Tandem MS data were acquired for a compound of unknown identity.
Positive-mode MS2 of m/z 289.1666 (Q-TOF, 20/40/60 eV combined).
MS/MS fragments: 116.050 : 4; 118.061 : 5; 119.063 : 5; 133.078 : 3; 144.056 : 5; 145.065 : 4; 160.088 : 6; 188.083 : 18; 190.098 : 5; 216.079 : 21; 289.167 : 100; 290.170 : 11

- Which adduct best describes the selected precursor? [M+H]+
- Identify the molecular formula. C15H20N4O2
- Propose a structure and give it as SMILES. CCN(CC)C(=O)c1cc(C2CC2)nc2c1c(=O)[nH]n2C
